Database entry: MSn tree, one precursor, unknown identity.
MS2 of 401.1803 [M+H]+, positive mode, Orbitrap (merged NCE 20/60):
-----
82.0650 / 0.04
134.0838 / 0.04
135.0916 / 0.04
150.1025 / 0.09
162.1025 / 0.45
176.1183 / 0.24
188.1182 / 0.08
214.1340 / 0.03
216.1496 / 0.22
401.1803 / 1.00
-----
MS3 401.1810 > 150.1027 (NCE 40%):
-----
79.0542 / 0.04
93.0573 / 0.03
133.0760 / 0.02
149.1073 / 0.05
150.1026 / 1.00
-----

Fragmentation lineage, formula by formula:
C21H26FN4OS+ -(C13H14FNOS)-> C8H12N3+
1. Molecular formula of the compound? C21H25FN4OS
2. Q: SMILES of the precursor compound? O=C(CSc1ccc(F)cc1)NC1CCN(c2cc3c(nn2)CCCC3)CC1
